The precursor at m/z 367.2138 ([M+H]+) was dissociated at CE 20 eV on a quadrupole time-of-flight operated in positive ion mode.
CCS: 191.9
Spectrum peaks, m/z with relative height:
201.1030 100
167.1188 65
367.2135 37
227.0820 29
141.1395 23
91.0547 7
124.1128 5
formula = C21H26N4O2
smiles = O=C(Nc1cccn(Cc2ccccc2)c1=O)NC1CCN(C2CC2)CC1
